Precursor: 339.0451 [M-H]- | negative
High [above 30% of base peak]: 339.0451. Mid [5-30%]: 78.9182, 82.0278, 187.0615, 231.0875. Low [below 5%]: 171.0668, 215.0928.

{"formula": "C13H17BrN4O2", "fragments": "231.0875 C11H11N4O2-, 215.0928 C11H11N4O-, 82.0278 C2H2N4-, 78.9182 Br-", "rdbe": "7", "groups": "benzene ring, aryl bromide", "smiles": "c1n[nH]c(NCc2cc(Br)c(OCC)c(OCC)c2)n1", "name": "N-(3-bromo-4,5-diethoxybenzyl)-1H-1,2,4-triazol-3-amine", "instrument": "Orbitrap ID-X", "collision_energy": "20% (normalized)"}
